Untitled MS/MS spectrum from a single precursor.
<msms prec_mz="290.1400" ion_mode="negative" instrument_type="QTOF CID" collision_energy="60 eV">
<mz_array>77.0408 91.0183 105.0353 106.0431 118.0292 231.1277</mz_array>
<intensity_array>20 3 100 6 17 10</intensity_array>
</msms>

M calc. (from [M-H]-): 290.1400 + 1.0073 = 291.1473 Da
Of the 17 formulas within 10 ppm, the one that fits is C16H21NO4 (+0.7 ppm, RDBE 7).
Observed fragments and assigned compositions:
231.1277 C14H17NO2-, loss of C2H3O2
118.0292 C7H4NO-, loss of C9H16O3
106.0431 C7H6O-, loss of C9H14NO3
105.0353 C7H5O-, loss of C9H15NO3
77.0408 C6H5-, loss of C10H15NO4
Annotated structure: rac-3-{[(4aR,7aS)-octahydrocyclopenta[b][1,4]oxazin-4-yl]methyl}-4-methoxybenzoic acid (C16H21NO4), COc1ccc(C(=O)O)cc1CN1CCOC2CCCC21
